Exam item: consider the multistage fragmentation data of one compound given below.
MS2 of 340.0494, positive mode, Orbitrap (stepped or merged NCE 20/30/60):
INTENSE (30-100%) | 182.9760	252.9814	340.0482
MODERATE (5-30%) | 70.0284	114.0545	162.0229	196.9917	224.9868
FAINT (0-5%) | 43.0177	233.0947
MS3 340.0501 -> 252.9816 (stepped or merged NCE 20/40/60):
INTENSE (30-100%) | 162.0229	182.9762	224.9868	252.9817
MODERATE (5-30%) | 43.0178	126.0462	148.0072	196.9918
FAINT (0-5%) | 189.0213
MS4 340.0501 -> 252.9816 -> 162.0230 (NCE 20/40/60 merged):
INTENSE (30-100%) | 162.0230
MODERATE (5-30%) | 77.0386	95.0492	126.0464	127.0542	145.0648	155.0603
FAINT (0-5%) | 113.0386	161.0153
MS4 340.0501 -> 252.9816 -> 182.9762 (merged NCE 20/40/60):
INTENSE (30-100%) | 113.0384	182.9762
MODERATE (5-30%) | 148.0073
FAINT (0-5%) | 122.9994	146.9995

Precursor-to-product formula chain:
C16H16Cl2NO3+ -(C4H9NO)-> C12H7Cl2O2+ -(C2ClO2)-> C10H7Cl+
C16H16Cl2NO3+ -(C4H9NO)-> C12H7Cl2O2+ -(C3H2O2)-> C9H5Cl2+
By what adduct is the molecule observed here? [M+H]+
What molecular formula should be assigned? C16H15Cl2NO3
Annotation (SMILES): Cc1oc(-c2ccc(Cl)cc2Cl)cc1C(=O)N1CCOCC1
